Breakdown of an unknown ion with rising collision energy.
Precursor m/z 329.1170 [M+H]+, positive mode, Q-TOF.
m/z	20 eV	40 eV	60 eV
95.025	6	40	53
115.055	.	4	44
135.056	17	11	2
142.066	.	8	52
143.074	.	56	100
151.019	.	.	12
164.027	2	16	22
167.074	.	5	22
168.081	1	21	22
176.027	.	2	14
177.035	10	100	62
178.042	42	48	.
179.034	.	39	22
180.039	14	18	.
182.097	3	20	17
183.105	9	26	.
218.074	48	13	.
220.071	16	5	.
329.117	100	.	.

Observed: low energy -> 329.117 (C17H18ClN4O+) base peak; high energy -> 143.074 (C10H9N+) base peak.
Fragments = 176.027 C10H7ClN+, 164.027 C9H7ClN+, 143.074 C10H9N+, 142.066 C10H8N+, 135.056 C7H7N2O+, 115.055 C9H7+, 95.025 C4H3N2O+
Formula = C17H17ClN4O
Smiles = O=C(NCCc1c[nH]c2ccc(Cl)cc12)c1ccnn1C1CC1
Name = N-[2-(5-chloro-1H-indol-3-yl)ethyl]-1-cyclopropyl-1H-pyrazole-5-carboxamide
